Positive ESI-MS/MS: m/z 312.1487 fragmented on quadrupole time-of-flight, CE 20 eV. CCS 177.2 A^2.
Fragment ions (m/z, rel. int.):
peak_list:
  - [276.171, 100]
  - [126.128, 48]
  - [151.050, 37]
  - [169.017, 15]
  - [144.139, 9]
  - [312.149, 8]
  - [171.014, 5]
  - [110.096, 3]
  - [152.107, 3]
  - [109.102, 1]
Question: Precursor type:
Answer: [M+H]+
Question: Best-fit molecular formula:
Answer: C15H22ClN3O2
Question: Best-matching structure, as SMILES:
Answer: Cc1c(Cl)cncc1NC(=O)N1CCCC(CCO)CC1
